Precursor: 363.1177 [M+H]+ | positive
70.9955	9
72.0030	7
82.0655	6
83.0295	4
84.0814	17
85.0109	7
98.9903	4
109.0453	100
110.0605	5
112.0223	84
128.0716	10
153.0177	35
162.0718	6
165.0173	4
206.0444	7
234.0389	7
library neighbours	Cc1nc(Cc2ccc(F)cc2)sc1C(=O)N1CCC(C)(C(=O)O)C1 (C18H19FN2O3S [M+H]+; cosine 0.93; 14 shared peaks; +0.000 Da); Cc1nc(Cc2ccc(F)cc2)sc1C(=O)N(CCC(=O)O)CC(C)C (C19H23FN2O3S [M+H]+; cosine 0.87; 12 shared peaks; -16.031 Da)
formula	C18H19FN2O3S
precursor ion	C18H20FN2O3S+
fragments	234.0389 C12H9FNOS+; 206.0444 C11H9FNS+; 128.0716 C6H10NO2+; 109.0453 C7H6F+; 84.0814 C5H10N+
groups	carboxylic acid; amide; benzene ring; piperidine; thiazole; aryl fluoride
name	1-{2-[(4-fluorophenyl)methyl]-4-methyl-1,3-thiazole-5-carbonyl}piperidine-3-carboxylic acid
smiles	Cc1nc(Cc2ccc(F)cc2)sc1C(=O)N1CCCC(C(=O)O)C1
instrument	Bruker timsTOF Pro 2
collision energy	60 eV
ccs	185.7
